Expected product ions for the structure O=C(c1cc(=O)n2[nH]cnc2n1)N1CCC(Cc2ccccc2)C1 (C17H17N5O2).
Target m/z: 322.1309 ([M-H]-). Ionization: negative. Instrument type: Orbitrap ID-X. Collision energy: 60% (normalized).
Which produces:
{"peak_mz": [109.0151, 230.0677, 135.0307, 134.0229, 190.0365, 66.0092, 93.0202, 106.0281, 107.0120, 107.0359, 133.0151, 93.0091, 65.9982],
 "ab": [1000, 392, 274, 224, 178, 91, 86, 86, 74, 63, 52, 42, 32],
 "ion": ["", "C10H8N5O2-", "C5H3N4O-", "C5H2N4O-", "C7H4N5O2-", "", "", "C4H2N4-", "", "C4H3N4-", "C5HN4O-", "", ""]}
